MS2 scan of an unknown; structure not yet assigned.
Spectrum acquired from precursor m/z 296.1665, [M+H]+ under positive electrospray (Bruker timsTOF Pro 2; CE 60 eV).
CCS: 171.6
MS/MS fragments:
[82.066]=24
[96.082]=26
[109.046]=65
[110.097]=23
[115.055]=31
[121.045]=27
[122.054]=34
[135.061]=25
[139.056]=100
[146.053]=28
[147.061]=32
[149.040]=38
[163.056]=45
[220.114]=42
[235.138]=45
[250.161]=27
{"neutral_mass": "295.1584", "precursor_ion": "C16H23FNO3+", "diagnostic_ions": "109.046 = fluorobenzyl", "formula": "C16H22FNO3", "smiles": "COc1cccc(C2CCN(C(=O)C(C)(C)O)CC2)c1F"}
